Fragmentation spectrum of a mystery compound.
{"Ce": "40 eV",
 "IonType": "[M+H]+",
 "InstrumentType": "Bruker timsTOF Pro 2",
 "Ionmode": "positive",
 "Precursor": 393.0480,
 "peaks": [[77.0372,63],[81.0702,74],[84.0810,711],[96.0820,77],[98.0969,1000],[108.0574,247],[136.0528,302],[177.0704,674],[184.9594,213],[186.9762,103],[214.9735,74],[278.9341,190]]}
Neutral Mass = 392.0405
Precursor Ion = C14H22BrN2O4S+
Fragments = 278.9341 C8H8BrO4S+; 186.9762 C7H8BrO+; 184.9594 C7H6BrO+; 136.0528 C8H8O2+; 108.0574 C7H8O+; 98.0969 C6H12N+; 96.0820 C6H10N+; 84.0810 C5H10N+
Diagnostic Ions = 84.0810 = tetrahydropyridinium (piperidine type), 77.0372 = phenyl
Formula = C14H21BrN2O4S
Rdbe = 5
Groups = methoxy; secondary amine; sulfonamide; benzene ring; piperidine; aryl bromide
Smiles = COc1cc(OC)c(S(=O)(=O)NCC2CCCCN2)cc1Br
